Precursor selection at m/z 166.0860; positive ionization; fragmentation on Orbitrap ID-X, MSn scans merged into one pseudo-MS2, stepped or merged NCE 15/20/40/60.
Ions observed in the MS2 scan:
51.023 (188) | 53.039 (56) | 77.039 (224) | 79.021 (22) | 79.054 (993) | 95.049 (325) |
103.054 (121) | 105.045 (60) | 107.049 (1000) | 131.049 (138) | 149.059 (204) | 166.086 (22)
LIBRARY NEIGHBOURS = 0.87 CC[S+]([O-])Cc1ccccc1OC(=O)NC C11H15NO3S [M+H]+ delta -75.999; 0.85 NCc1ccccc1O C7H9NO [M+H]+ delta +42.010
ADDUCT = [M+H]+
CANDIDATE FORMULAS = C9H11NO2 (-1.5 ppm), C4H12ClN5 (+3.6 ppm)
FORMULA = C9H11NO2
PRECURSOR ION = C9H12NO2+
SMILES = NC(CC(=O)O)c1ccccc1
NAME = (s)-3-amino-3-phenylpropionic acid
